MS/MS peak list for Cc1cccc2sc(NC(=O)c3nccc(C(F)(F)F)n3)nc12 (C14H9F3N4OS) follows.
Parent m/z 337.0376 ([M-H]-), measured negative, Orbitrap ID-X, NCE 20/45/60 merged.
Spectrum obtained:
- ≤ 5 %: 68.9951 [CF3-],120.0060
- 5–30 %: 50.0030,77.0139 [C4HN2-],147.0168 [C5H2F3N2-],309.0423 [C13H8F3N4S-]
- > 30 %: 337.0377 [C14H8F3N4OS-]
